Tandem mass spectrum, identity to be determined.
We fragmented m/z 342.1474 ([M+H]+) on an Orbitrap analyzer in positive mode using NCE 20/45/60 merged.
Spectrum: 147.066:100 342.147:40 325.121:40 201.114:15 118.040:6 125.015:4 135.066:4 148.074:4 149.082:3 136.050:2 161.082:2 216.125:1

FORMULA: C18H20ClN5
SMILES: NC1(Cc2ccc(Cl)cc2)CCN(c2ncnc3[nH]ccc23)CC1
